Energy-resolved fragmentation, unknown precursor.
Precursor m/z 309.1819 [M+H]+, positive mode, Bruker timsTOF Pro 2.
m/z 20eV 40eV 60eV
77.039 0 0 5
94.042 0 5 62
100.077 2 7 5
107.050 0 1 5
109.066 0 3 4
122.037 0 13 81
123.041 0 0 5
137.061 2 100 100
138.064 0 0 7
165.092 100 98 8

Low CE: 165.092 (C10H13O2+) most intense. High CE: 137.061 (C8H9O2+) most intense.
1. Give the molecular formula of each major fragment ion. 165.092 C10H13O2+, 137.061 C8H9O2+, 122.037 C7H6O2+, 94.042 C6H6O+
2. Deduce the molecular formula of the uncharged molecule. C16H24N2O4
3. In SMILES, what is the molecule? CCOc1cc(CNC(=O)C2NCCOC2C)ccc1OC
4. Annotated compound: (2R,3S)-N-[(3-ethoxy-4-methoxyphenyl)methyl]-2-methylmorpholine-3-carboxamide
